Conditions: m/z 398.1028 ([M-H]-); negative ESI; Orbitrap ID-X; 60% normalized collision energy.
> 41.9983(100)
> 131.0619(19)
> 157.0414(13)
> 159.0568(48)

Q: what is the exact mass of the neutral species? 399.1098. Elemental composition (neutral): C19H18ClN5O3. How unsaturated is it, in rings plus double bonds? 13. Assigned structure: c1cc(N2CCNC2=O)cc(C(=O)Nc2ccc3c(c2)CCN3C(N)=O)c1Cl.
